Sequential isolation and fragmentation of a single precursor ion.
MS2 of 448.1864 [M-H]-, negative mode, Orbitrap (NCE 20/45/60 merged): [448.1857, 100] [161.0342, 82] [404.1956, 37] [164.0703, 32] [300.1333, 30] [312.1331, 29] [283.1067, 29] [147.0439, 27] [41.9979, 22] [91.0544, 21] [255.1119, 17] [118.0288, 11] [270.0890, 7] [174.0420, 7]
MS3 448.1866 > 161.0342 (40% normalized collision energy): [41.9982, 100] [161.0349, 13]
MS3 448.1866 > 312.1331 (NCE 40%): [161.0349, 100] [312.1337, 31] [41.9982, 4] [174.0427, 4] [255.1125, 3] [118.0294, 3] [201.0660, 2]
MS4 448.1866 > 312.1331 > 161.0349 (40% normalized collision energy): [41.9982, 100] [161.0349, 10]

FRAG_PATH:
C25H26N3O5- -(C8H8O2)-> C17H18N3O3- -(C9H13NO)-> C8H5N2O2-
{"formula": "C25H27N3O5", "smiles": "O=C(NC(Cc1ccccc1)C(=O)O)C1CCC(Cn2c(=O)[nH]c3ccccc3c2=O)CC1"}
